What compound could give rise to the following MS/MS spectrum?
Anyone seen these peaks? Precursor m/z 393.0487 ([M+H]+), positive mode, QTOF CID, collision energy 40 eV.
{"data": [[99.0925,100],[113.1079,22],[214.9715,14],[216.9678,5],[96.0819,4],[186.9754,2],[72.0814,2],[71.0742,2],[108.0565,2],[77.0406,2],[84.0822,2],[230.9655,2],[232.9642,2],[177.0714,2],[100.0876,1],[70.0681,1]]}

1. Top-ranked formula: C14H21BrN2O4S
2. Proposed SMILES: COc1cc(Br)c(S(=O)(=O)N2CC(C)NC(C)C2)cc1OC
